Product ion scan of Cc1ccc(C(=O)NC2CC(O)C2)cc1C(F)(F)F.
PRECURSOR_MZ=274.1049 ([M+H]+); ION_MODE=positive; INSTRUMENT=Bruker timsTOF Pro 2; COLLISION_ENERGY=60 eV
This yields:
peaks <- data.frame(mz_array = c(83.0298, 99.0236, 109.0454, 119.0296, 139.0363, 159.0423, 187.0378),
  intensity_array = c(0.07, 0.10, 1.00, 0.20, 0.09, 0.46, 0.04),
  ion = c(NA, NA, NA, "C8H4F+", NA, "C8H6F3+", "C9H6F3O+"))
